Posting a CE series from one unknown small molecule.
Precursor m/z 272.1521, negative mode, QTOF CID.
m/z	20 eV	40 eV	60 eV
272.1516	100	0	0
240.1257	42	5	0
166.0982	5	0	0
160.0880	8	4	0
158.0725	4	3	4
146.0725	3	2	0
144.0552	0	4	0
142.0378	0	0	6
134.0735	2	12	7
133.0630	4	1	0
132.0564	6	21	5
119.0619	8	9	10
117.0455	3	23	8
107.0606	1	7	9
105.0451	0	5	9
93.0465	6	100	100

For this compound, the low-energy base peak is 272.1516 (C14H18N5O-) and the high-energy base peak is 93.0465 (C5H5N2-).
- How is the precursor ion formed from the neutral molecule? [M-H]-
- Which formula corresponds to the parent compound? C14H19N5O
- In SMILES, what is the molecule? COC1CC(c2ncc[nH]2)N(Cc2cnc(C)nc2)C1
